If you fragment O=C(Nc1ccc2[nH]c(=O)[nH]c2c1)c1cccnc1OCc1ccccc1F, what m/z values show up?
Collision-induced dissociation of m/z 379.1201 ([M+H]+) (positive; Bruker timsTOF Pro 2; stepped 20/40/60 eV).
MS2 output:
83.030 : 5.9; 94.030 : 7.8; 109.045 : 100.0; 121.064 : 3.4; 122.024 : 74.3; 148.051 : 6.3
149.059 : 34.8; 162.067 : 6.2; 176.046 : 37.9; 230.062 : 20.7; 241.072 : 3.8; 258.105 : 25.5
269.068 : 3.6; 270.075 : 8.2; 361.110 : 26.6; 379.121 : 44.8
